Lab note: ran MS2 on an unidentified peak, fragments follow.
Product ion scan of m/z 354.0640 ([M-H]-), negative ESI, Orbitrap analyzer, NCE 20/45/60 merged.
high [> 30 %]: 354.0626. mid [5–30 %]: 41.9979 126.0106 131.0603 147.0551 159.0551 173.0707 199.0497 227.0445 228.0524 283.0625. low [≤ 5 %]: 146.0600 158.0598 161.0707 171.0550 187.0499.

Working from [M-H]-: M = 354.0640 + 1.0073 = 355.0713 Da.
55 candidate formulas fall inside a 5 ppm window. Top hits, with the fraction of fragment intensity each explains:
C17H14N3O4P -2.6 ppm, 100%
C18H14ClN3O3 -3.1 ppm, 100%
C9H16ClFN7O3P -3.4 ppm, 100%
Fragment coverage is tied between C18H14ClN3O3 and C17H14N3O4P; the assignment is C18H14ClN3O3 (-3.1 ppm, RDBE 13).
Given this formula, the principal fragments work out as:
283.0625 C16H12ClN2O-, loss of C2HNO2
199.0497 C11H7N2O2-, loss of C7H6ClNO
173.0707 C10H9N2O-, loss of C8H4ClNO2
147.0551 C8H7N2O-, loss of C10H6ClNO2
131.0603 C8H7N2-, loss of C10H6ClNO3
126.0106 C6H5ClN-, loss of C12H8N2O3
41.9979 CNO-, loss of C17H13ClN2O2; cyanate
Substructures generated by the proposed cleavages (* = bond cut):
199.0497 *CC(=O)Nc1c(*)oc2nc(C)cc(C)c12
126.0106 *N(*)c1cccc(Cl)c1
The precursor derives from 4-(3-chlorophenyl)-8,10-dimethyl-3,4-dihydro-1H-pyrido[3',2':4,5]furo[3,2-e][1,4]diazepine-2,5-dione (C18H14ClN3O3), SMILES Cc1cc(C)c2c3c(oc2n1)C(=O)N(c1cccc(Cl)c1)CC(=O)N3.
